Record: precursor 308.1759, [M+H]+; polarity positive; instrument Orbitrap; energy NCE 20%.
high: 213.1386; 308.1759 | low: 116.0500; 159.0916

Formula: C19H21N3O
Fragments: 213.1386 C14H17N2+
Groups: tertiary amine, nitrile, benzene ring, pyridine, piperidine
Smiles: N1(Cc2ccc(C#N)cc2)CCCC(COc2ccncc2)C1
